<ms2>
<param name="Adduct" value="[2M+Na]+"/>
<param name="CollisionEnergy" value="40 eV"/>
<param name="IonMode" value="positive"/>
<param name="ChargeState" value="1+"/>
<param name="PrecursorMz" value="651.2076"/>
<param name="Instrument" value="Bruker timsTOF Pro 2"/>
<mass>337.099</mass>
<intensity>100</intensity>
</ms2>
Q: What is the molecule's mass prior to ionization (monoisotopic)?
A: 314.1089
Q: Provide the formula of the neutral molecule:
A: C17H18N2O2S
